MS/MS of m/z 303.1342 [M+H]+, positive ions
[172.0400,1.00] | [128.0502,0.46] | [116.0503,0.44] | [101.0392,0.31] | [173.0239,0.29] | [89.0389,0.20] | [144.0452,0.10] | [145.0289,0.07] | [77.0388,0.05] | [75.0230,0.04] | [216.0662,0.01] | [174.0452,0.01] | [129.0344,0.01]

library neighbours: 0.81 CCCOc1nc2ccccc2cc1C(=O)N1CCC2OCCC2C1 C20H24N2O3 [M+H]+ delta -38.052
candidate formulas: C16H24ClFS (-0.7 ppm), C16H18N2O4 (+0.9 ppm), C10H20F2N2O6 (-6.7 ppm); 41 CHNOPSFCl formulas within 10 ppm
formula: C16H18N2O4
smiles: O=C(NCCN1CCOCC1)c1cc2ccccc2oc1=O
name: N-[2-(morpholin-4-yl)ethyl]-2-oxo-2H-chromene-3-carboxamide
instrument: Bruker timsTOF Pro 2
collision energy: 60 eV
ccs: 170.9
